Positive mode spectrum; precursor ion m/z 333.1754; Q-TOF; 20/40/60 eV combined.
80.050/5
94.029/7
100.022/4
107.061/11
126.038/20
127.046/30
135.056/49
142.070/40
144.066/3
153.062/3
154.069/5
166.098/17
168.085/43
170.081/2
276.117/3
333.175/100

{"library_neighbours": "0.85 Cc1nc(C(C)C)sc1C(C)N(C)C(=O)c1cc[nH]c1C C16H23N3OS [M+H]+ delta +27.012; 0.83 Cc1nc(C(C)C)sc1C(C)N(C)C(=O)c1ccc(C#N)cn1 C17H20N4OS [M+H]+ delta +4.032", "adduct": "[M+H]+", "formula": "C17H24N4OS", "fragments": "168.085 C9H14NS+; 142.070 C7H12NS+; 135.056 C7H7N2O+; 127.046 C6H9NS+; 126.038 C6H8NS+", "smiles": "n1c(C(C)C)sc(C(C)N(C)C(=O)c2cnc(C)nc2C)c1C"}
